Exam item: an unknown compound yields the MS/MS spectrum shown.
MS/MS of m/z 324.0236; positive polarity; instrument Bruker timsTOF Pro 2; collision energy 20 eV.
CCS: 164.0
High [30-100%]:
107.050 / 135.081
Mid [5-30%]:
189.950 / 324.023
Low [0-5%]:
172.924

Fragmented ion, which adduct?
[M+H]+
Q: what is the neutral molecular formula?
C14H14BrNO3
Notes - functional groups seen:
amide, phenol, benzene ring, furan, aryl bromide
Proposed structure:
o1cc(C(=O)NC(C)Cc2ccc(O)cc2)cc1Br
